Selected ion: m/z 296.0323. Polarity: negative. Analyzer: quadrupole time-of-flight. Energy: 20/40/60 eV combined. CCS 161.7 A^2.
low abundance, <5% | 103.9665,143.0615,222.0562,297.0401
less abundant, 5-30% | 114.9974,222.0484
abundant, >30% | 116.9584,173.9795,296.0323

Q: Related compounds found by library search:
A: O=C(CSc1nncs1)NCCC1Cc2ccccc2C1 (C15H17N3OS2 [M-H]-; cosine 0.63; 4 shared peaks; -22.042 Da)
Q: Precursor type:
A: [M-H]-
Q: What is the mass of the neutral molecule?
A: 297.0406
Q: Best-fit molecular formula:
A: C12H12FN3OS2
Q: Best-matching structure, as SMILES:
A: O=C(CSc1nncs1)NCCc1ccccc1F
